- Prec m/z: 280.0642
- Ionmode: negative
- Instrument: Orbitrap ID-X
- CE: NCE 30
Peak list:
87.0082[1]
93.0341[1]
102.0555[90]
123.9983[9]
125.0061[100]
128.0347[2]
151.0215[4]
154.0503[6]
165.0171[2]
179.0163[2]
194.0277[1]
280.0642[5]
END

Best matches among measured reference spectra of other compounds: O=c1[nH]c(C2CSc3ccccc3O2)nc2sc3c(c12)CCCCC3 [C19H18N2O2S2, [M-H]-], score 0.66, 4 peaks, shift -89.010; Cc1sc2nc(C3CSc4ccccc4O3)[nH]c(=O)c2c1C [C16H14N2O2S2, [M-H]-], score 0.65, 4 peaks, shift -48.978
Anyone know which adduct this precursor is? [M-H]-
Which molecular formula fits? C13H15NO4S
What's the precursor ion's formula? C13H14NO4S-
Which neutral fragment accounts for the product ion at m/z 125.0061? C7H9NO3
Structure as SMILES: CC(C)(NC(=O)C1CSc2ccccc2O1)C(=O)O
